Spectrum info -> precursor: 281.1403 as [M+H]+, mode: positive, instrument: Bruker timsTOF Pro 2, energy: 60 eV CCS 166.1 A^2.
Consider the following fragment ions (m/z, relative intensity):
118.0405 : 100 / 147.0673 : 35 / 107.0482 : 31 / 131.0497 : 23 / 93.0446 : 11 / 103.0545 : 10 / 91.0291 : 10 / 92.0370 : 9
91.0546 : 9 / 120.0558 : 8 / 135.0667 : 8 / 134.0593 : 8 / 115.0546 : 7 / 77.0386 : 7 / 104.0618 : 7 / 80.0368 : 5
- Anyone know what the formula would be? C16H16N4O
- What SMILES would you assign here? COc1cccc2c1CCN(c1ncnc3[nH]ccc13)C2
